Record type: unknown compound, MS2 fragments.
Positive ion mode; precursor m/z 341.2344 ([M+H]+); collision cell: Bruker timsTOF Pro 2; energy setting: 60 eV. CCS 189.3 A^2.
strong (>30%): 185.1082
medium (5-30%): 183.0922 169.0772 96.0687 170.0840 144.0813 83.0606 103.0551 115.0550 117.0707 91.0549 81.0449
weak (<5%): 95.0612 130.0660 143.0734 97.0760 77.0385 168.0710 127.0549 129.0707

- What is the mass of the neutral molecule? 340.2263
- Looking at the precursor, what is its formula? C20H29N4O+
- For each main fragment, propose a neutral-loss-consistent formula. 185.1082 C12H13N2+; 183.0922 C12H11N2+; 170.0840 C11H10N2+; 169.0772 C11H9N2+; 96.0687 C5H8N2+
- What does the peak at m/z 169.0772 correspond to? C11H9N2+
- Which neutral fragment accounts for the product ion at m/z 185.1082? C8H16N2O
- Any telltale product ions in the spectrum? 91.0549 = benzyl/tropylium
- What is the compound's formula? C20H28N4O
- Unsaturation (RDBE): 9
- Which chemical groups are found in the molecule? urea, benzene ring, imidazole
- What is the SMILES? Cn1ccnc1CC(NC(=O)N1CC(C)(C)C1(C)C)c1ccccc1
